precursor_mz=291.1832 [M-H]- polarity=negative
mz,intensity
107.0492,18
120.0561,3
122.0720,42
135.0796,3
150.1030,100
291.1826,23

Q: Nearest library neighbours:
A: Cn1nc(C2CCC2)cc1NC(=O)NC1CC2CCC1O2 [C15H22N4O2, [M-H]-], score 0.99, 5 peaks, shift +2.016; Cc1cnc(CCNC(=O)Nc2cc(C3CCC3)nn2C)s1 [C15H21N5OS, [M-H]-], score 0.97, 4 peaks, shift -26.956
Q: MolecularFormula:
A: C15H24N4O2
Q: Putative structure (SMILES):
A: Cn1nc(C2CCC2)cc1NC(=O)NC1(C)CCOCC1
Q: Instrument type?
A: Bruker timsTOF Pro 2
Q: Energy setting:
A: stepped 20/40/60 eV
Q: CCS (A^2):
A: 182.3
